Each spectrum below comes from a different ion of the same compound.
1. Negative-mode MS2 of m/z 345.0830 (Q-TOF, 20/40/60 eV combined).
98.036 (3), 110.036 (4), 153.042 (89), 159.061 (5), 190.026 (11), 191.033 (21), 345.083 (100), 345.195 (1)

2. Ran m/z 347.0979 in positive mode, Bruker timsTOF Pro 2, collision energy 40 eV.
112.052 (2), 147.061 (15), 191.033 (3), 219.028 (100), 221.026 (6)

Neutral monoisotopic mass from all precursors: 346.0903 from 345.0830 as [M-H]-, 346.0906 from 347.0979 as [M+H]+.
Empirical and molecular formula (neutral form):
C16H15FN4O2S
Q: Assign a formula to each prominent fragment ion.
from the [M-H]- precursor, 191.033 C11H8FS-; 190.026 C11H7FS-; 153.042 C5H5N4O2-; 110.036 C4H4N3O-; 98.036 C3H4N3O-
Top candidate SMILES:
c1(-c2ccc(F)cc2)cc(C(=O)NCCc2n[nH]c(=O)[nH]2)sc1C
What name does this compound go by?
4-(4-fluorophenyl)-5-methyl-N-[2-(5-oxo-4,5-dihydro-1H-1,2,4-triazol-3-yl)ethyl]thiophene-2-carboxamide
